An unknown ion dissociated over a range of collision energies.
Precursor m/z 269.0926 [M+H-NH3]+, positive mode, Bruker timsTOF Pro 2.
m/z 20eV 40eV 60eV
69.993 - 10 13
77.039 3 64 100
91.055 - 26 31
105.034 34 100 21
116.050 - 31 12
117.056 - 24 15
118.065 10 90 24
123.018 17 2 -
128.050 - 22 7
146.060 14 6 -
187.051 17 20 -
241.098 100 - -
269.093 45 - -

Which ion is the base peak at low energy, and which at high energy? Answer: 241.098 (C14H13N2O2+) and 77.039 (C6H5+), respectively.
- MS2 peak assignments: 241.098 C14H13N2O2+; 187.051 C10H7N2O2+; 146.060 C9H8NO+; 128.050 C9H6N+; 123.018 C5H3N2O2+; 118.065 C8H8N+; 116.050 C8H6N+; 77.039 C6H5+
- Give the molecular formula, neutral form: C15H15N3O3
- Enter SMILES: NC(=O)C1CCC1C(=O)Nc1cc(-c2ccccc2)on1
